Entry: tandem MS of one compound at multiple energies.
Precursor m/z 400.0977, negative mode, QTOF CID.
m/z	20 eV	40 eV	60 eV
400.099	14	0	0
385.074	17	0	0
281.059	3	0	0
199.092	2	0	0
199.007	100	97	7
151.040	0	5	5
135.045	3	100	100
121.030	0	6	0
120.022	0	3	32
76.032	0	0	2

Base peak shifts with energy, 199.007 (C8H7O4S-) first, then 135.045 (C8H7O2-) at the top of the ramp.
{"adduct": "[M-H]-", "fragments": "385.074 C18H15N3O5S-; 199.007 C8H7O4S-; 135.045 C8H7O2-", "formula": "C19H19N3O5S", "smiles": "COC(=O)c1cccc(S(=O)(=O)Nc2c(C)n(C)n(-c3ccccc3)c2=O)c1"}
